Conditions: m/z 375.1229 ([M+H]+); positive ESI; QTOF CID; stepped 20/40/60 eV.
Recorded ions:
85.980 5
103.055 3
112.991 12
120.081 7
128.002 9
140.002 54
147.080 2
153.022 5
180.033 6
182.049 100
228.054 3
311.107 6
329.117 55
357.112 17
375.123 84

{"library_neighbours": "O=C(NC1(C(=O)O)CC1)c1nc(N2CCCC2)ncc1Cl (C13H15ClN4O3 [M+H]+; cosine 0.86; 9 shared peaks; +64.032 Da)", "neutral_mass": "374.1146", "formula": "C18H19ClN4O3", "fragments": "357.112 C18H18ClN4O2+; 329.117 C17H18ClN4O+; 182.049 C8H9ClN3+; 140.002 C5H3ClN3+; 112.991 C4H2ClN2+", "rdbe": "11", "name": "2-{3-[5-chloro-2-(pyrrolidin-1-yl)pyrimidine-4-amido]phenyl}propanoic acid", "smiles": "c1(NC(=O)c2nc(N3CCCC3)ncc2Cl)cccc(C(C)C(=O)O)c1"}
